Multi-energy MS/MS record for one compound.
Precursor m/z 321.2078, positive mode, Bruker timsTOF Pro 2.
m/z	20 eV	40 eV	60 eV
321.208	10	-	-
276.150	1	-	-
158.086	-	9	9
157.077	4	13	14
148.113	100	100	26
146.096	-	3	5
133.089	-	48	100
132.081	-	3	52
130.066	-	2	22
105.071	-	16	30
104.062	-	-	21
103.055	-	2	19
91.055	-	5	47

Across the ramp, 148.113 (C10H14N+) is the base peak at the low end and 133.089 (C9H11N+) at the high end.
adduct: [M+H]+
fragments: 157.077 C10H9N2+, 148.113 C10H14N+, 133.089 C9H11N+, 132.081 C9H10N+, 130.066 C9H8N+, 105.071 C8H9+, 104.062 C8H8+, 103.055 C8H7+
formula: C20H24N4
smiles: c1ccccc1C(CN(C)C)NCc1ccc(-n2ccnc2)cc1
name: [2-(dimethylamino)-1-phenylethyl]({[4-(1H-imidazol-1-yl)phenyl]methyl})amine
